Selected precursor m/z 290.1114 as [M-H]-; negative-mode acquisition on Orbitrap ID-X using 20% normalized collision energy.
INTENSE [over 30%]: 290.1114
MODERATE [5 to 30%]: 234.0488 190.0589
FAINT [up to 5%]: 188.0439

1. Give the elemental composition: C12H16F3N3O2
2. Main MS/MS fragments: 190.0589 C7H7F3N3-
3. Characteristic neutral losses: C5H8O2 (a Boc group, as isobutene + CO2) to 190.0589
4. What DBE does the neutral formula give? 5
5. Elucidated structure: CC(C)(C)OC(=O)N1CCc2c(C(F)(F)F)n[nH]c2C1
